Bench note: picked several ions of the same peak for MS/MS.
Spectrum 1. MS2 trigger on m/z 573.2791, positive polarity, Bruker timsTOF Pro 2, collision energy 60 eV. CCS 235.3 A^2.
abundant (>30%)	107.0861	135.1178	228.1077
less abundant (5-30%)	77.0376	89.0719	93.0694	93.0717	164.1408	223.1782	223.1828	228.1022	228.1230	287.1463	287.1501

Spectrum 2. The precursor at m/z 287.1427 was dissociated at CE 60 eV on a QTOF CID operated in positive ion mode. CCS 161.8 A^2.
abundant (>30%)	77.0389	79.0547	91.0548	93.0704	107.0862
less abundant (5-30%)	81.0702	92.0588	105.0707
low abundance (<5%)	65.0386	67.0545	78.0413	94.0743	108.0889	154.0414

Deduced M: 286.1359 from 573.2791 as [2M+H]+; 286.1354 from 287.1427 as [M+H]+.
- Molecular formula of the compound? C13H22N2O3S
- Fragment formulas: from the [M+H]+ precursor, 107.0862 C8H11+; 93.0704 C7H9+; 91.0548 C7H7+; 79.0547 C6H7+; 77.0389 C6H5+
- Connectivity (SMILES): C1CC2CC3N(CC(=O)NC)S(=O)(=O)CC13C2(C)C
